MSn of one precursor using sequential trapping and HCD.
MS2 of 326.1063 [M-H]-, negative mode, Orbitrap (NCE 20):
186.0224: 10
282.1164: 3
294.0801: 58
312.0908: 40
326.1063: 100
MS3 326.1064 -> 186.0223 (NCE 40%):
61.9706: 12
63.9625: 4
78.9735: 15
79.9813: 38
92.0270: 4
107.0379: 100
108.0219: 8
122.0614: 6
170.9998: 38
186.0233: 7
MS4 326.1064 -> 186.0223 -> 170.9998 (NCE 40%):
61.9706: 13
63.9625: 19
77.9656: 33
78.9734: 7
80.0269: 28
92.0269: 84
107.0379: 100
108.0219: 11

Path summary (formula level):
C15H20NO5S- -(C8H12O2)-> C7H8NO3S- -(CH3)-> C6H5NO3S-
{"formula": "C15H21NO5S", "smiles": "COc1cccc(S(=O)(=O)N2CCC(CCC(=O)O)CC2)c1"}
